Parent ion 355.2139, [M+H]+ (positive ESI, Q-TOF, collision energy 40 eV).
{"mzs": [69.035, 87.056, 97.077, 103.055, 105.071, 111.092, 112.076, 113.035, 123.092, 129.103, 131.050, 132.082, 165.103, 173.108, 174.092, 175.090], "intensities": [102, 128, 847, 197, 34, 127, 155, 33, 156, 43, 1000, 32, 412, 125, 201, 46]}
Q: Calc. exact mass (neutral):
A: 354.2056
Q: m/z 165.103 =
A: C9H13N2O+
Q: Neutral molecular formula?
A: C20H26N4O2
Q: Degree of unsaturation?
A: 10
Q: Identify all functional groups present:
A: amide; lactam; benzene ring; pyrazole
Q: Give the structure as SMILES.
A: Cc1cc(C)n(C(C)CC(=O)N2CCNC(=O)CC2c2ccccc2)n1
